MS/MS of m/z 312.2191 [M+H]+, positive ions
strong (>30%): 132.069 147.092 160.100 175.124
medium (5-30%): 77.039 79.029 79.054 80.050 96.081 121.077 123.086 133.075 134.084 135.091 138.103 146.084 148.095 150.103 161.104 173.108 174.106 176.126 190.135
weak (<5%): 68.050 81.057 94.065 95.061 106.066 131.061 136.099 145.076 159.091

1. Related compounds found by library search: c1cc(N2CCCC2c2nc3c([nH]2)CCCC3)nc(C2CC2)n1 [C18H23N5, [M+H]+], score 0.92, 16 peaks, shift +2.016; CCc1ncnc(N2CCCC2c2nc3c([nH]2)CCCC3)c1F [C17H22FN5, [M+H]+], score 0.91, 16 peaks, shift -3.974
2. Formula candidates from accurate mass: C18H25N5 (+2.7 ppm), C17H30ClN3 (-3.2 ppm), C13H31FN3O2P (-6.3 ppm), C12H30ClN5O2 (+9.7 ppm); 12 CHNOPSFCl formulas within 10 ppm
3. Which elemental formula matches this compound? C18H25N5
4. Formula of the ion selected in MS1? C18H26N5+
5. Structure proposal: CC(C)c1nccc(N2CCCC2c2nc3c([nH]2)CCCC3)n1
6. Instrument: Bruker timsTOF Pro 2
7. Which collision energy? 60 eV
8. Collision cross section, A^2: 178.5
